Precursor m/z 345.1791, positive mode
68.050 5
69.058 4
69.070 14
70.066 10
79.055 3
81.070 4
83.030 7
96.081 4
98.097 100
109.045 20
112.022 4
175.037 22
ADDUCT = [M+H]+
FORMULA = C17H23F3N2O2
RDBE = 6
SMILES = c1(CNC2CCN(C(=O)CC)CC2C)cccc(OC(F)(F)F)c1
INSTRUMENT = Bruker timsTOF Pro 2
COLLISION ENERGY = 60 eV
CCS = 178.1
